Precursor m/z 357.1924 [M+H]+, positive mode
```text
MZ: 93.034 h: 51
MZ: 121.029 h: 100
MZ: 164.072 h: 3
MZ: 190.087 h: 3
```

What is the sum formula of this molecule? C19H24N4O3. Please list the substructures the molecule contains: amide, phenol, tertiary amine, benzene ring, piperazine. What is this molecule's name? 3-{4-[(3-cyclopentyl-1,2,4-oxadiazol-5-yl)methyl]piperazine-1-carbonyl}phenol. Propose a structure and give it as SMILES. O=C(c1cccc(O)c1)N1CCN(Cc2nc(C3CCCC3)no2)CC1. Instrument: Bruker timsTOF Pro 2. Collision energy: 60 eV. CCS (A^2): 195.2.
